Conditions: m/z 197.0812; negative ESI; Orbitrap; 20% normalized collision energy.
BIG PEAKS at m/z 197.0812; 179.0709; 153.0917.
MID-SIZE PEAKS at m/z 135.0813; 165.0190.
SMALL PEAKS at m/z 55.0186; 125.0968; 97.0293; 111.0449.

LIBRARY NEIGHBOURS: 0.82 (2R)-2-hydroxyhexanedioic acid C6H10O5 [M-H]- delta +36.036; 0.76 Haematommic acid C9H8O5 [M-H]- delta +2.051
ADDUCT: [M-H]-
NEUTRAL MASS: 198.0892
FORMULA: C10H14O4
FRAGMENTS: 179.0709 C10H11O3-, 153.0917 C9H13O2-, 135.0813 C9H11O-, 125.0968 C8H13O-, 55.0186 C3H3O-
CLASS: Lipids and lipid-like molecules > Fatty Acyls > Fatty acids and conjugates
SMILES: CC1=C(CCCCC(=O)O)COC1=O
NAME: 5-(4-methyl-5-oxo-2H-furan-3-yl)pentanoic acid
